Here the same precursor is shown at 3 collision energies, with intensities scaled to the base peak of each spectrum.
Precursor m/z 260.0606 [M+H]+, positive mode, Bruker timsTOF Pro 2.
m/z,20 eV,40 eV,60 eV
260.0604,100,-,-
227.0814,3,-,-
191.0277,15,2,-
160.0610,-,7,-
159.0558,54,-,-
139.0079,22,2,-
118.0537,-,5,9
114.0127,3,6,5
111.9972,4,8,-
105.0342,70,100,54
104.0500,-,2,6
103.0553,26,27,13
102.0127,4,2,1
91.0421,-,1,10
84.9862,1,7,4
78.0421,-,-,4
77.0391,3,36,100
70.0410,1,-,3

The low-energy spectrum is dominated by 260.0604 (C11H10N5OS+), the high-energy spectrum by 77.0391 (C6H5+).
Fragments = 191.0277 C9H7N2OS+, 159.0558 C9H7N2O+, 77.0391 C6H5+
Formula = C11H9N5OS
Smiles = c1ccc(-c2nnc(CSc3nnc[nH]3)o2)cc1
